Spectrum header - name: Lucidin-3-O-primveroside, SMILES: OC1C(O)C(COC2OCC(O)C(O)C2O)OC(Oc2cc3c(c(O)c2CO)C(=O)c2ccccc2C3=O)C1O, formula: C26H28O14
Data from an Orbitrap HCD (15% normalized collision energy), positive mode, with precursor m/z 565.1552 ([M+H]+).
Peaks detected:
mz,intensity,formula
253.0497,100,C15H9O4+
271.0604,4,C15H11O5+
349.0710,9,C20H13O6+
385.0923,3,C20H17O8+
